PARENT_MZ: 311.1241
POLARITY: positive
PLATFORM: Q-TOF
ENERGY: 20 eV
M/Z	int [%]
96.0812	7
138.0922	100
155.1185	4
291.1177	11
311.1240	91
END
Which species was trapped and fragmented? [M+H]+. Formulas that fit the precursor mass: C12H20F2N2O3S (+1.8 ppm), C23H15F (+3.4 ppm), C9H19ClN6O4 (+3.8 ppm), C9H19ClF4N4O (-4.9 ppm), C12H23FN2O2S2 (-5.4 ppm); 46 CHNOPSFCl formulas within 10 ppm. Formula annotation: C12H20F2N2O3S. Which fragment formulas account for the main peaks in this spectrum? 291.1177 C12H20FN2O3S+, 155.1185 C8H15N2O+, 96.0812 C6H10N+. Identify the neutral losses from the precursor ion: FH (hydrogen fluoride) to 291.1177. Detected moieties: sulfonamide. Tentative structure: Cc1noc(C)c1CC(C)NS(=O)(=O)CCC(C)(F)F.
